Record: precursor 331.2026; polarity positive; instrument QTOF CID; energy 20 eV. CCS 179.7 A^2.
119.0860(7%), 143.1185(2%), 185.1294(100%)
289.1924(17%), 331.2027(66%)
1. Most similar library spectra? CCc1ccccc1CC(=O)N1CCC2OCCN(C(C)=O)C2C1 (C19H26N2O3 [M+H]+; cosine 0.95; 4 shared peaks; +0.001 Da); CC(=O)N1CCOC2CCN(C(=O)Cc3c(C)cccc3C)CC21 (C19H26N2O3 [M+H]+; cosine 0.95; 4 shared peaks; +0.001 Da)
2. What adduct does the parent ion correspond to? [M+H]+
3. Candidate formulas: C11H28ClFN6O2 (+2.1 ppm), C9H27FN8O2S (-2.6 ppm), C19H26N2O3 (+3.0 ppm), C17H23FN6 (-4.5 ppm), C19H26F4 (-5.3 ppm); 25 CHNOPSFCl formulas within 10 ppm
4. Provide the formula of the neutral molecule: C19H26N2O3
5. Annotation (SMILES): CC(=O)N1CCOC2CCN(C(=O)Cc3cc(C)ccc3C)CC21
